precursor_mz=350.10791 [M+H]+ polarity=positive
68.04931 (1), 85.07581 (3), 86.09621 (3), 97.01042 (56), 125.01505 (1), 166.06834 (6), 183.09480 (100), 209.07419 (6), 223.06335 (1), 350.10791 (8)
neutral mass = 349.1016
candidate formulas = C16H22Cl2FNO2 (-1.5 ppm), C10H19F3N3O5P (-2.3 ppm), C18H15N5OS (+2.6 ppm), C17H20ClN3OS (-2.7 ppm), C10H16F5N5OS (+3.0 ppm); 41 CHNOPSFCl formulas within 5 ppm
formula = C17H20ClN3OS
smiles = N(Cc1ccc(Cl)cc1)C(=O)NC1CCN(Cc2ccsc2)C1
instrument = Orbitrap ID-X
collision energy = 30% (normalized)
